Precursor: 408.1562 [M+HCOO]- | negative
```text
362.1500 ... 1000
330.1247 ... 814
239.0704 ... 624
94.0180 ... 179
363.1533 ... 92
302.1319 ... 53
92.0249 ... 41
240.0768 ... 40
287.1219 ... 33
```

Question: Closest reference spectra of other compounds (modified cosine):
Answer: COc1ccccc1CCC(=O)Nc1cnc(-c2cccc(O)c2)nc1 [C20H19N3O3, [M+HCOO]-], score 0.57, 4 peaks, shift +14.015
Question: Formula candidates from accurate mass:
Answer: C21H21N3O3 (-0.8 ppm), C13H28ClF2N3O2S (+5.8 ppm), C15H29ClF3NOS (-8.4 ppm); 66 CHNOPSFCl formulas within 10 ppm
Question: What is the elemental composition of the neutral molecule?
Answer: C21H21N3O3
Question: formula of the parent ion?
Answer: C22H22N3O5-
Question: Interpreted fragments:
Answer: 362.1500 C21H20N3O3-; 330.1247 C20H16N3O2-; 94.0180 C4H2N2O-
Question: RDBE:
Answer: 13
Question: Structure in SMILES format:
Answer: COC(=O)C(Cc1ccccc1)NC(=O)c1cnn(Cc2ccccc2)c1
Question: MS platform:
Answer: Bruker timsTOF Pro 2
Question: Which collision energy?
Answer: 20/40/60 eV combined
Question: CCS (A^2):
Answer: 200.4
